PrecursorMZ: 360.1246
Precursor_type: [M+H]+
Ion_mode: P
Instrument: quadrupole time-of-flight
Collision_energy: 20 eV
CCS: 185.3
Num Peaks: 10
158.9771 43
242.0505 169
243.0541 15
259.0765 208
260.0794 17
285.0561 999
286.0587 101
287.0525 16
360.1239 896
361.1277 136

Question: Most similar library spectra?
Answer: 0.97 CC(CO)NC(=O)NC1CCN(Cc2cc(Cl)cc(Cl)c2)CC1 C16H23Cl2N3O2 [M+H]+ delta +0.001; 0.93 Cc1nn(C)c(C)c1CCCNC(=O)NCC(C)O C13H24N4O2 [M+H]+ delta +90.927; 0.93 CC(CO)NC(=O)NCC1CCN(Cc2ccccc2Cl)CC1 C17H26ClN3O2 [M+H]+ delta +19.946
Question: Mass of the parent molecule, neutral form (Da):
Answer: 359.1167
Question: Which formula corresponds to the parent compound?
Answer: C16H23Cl2N3O2
Question: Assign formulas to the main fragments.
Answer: 285.0561 C13H15Cl2N2O+; 259.0765 C12H17Cl2N2+; 242.0505 C12H14Cl2N+
Question: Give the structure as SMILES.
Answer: O=C(NCCCO)NC1CCN(Cc2ccc(Cl)c(Cl)c2)CC1
